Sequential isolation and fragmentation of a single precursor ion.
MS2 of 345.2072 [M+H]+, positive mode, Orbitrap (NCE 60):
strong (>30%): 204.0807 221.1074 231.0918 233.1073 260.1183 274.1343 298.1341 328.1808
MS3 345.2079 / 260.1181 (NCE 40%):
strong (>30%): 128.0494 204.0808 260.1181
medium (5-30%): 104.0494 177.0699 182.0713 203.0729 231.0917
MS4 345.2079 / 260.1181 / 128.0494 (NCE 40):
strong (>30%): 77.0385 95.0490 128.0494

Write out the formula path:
C22H25N4+, minus C5H11N gives C17H14N3+
FORMULA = C22H24N4
SMILES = c1cccc(-c2nc(N3CCC(CN)CC3)cnc2-c2ccccc2)c1
NAME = 1-(5,6-DIPHENYL-2-PYRAZINYL)-4-PIPERIDINEMETHANAMINE
